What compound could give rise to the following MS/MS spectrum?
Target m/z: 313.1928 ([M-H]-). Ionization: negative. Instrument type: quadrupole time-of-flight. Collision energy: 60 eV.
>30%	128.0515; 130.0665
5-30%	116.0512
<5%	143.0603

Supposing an [M-H]- ion, M works out to 313.1928 + 1.0073 = 314.2001 Da.
Even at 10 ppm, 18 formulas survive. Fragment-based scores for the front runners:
C12H26N8S -0.1 ppm, 47%
C10H28FN6O2P +1.7 ppm, 52%
C19H26N2O2 +2.1 ppm, 98%
C14H24F2N6 -9.5 ppm, 47%
C17H25F3N2 +9.8 ppm, 47%
Assigned: C19H26N2O2; ppm error +2.1; rings + double bonds 8.
Going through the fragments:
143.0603 C9H7N2-, loss of C10H18O2
130.0665 C9H8N-, loss of C10H17NO2
128.0515 C9H6N-, loss of C10H19NO2
116.0512 C8H6N-, loss of C11H19NO2
Substructures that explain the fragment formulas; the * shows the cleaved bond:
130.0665 *Cc1c[nH]c2ccccc12
128.0515 *Cc1c[nH]c2ccccc12
116.0512 *c1c[nH]c2ccccc12
Structure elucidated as C1(CCNC(=O)Cc2c[nH]c3ccccc23)CCC(C)(C)CO1; its formula is C19H26N2O2.
